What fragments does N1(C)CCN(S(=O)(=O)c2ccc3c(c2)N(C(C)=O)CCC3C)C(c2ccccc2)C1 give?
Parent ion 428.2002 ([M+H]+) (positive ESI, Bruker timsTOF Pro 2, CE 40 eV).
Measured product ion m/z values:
**strong (above 30% of base peak)** 428.201 295.112 188.108 146.097 134.097
**medium (5-30%)** 176.131 160.112 133.090
